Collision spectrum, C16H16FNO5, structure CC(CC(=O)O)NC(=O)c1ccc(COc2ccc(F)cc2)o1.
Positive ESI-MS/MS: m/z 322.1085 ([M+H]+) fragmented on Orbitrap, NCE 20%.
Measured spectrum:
Ion m/z	relative abundance
262.0873	100
219.0452	75
304.0981	32
236.0717	25
69.0333	14
322.1083	5
86.0599	5
237.0556	4
44.0494	3
